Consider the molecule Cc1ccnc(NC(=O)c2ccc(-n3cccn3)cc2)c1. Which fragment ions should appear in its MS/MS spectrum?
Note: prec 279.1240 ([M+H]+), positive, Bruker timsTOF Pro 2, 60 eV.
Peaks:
89.039 : 50 C7H5+
90.034 : 14 C6H4N+
92.051 : 10 C6H6N+
116.050 : 100
117.046 : 38 C7H5N2+
142.054 : 47 C9H6N2+
143.061 : 37 C9H7N2+
171.056 : 13 C10H7N2O+
